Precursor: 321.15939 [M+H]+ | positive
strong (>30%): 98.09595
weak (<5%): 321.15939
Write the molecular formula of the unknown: C20H20N2O2
Peak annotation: 98.09595 C6H12N+
Predicted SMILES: O=C(CN1CCCCC1)Nc1cccc2c1C(=O)c1ccccc1-2
MS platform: Orbitrap ID-X
Which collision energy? 30% (normalized)
